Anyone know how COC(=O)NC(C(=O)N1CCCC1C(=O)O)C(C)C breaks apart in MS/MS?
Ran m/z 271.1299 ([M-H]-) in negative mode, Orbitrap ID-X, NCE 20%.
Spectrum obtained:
# Large (30-100%)
195.1141 [C10H15N2O2-]
# Medium (5-30%)
239.1040 [C11H15N2O4-] 114.0563 [C5H8NO2-]
# Small (0-5%)
41.9985 [CNO-]
